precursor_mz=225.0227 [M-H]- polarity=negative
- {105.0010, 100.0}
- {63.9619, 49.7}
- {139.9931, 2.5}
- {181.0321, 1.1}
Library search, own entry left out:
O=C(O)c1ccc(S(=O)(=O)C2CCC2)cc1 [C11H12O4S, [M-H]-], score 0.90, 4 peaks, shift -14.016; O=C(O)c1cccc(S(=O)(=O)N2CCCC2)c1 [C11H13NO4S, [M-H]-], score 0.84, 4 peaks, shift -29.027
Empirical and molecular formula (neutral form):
C10H10O4S
Main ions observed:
105.0010 C3H5O2S-, 63.9619 O2S-
SMILES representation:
O=C(O)c1ccc(S(=O)(=O)C2CC2)cc1
Name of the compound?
4-(Cyclopropylsulfonyl)benzoic acid
Instrument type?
Orbitrap ID-X
Collision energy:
60% (normalized)
